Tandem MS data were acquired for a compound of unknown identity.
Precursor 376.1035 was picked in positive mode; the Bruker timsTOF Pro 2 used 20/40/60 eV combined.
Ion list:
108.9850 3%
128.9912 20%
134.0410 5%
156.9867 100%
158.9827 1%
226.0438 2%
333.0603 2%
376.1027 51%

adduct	[M+H]+
neutral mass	375.0950
precursor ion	C19H17ClF2N3O+
fragments	156.9867 C7H3ClFO+
formula	C19H16ClF2N3O
rdbe	12
groups	amide; tertiary amine; nitrile; benzene ring; piperazine; aryl fluoride; aryl chloride
smiles	N#Cc1cc(F)ccc1CN1CCN(C(=O)c2ccc(F)cc2Cl)CC1
name	2-{[4-(2-chloro-4-fluorobenzoyl)piperazin-1-yl]methyl}-5-fluorobenzonitrile
